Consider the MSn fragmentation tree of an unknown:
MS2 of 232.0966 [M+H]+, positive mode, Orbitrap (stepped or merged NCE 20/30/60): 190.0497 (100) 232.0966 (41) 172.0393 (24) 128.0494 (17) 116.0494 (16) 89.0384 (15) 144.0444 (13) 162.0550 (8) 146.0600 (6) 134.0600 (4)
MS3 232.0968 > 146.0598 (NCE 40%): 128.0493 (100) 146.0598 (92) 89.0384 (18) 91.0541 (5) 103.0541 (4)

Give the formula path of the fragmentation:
C13H14NO3+ -(C4H6O2)-> C9H8NO+
{"formula": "C13H13NO3", "smiles": "CC(C)n1cc(C(=O)O)c2ccccc2c1=O"}
